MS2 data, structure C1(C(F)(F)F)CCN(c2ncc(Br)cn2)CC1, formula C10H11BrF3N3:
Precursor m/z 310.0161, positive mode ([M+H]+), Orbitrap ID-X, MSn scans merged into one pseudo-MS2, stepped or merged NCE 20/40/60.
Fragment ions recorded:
strong (>30%): 310.016 [C10H12BrF3N3+]
medium (5-30%): 95.048 [C4H5N3+] 107.048 [C5H5N3+] 173.966 [C4H5BrN3+] 185.966 [C5H5BrN3+] 249.997 [C10H9BrN3+] 270.004 [C10H10BrFN3+] 308.000
weak (<5%): 51.023 [C4H3+]
